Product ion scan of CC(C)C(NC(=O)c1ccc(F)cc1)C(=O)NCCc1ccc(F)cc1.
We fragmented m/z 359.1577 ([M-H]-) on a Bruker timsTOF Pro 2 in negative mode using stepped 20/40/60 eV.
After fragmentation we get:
mz | Relative | Annotation
95.032 | 3 | 
141.066 | 10 | C6H9N2O2-
176.039 | 3 | C9H5FN2O-
220.078 | 5 | C12H11FNO2-
237.107 | 11 | 
263.121 | 3 | C14H16FN2O2-
359.155 | 100 | C20H21F2N2O2-
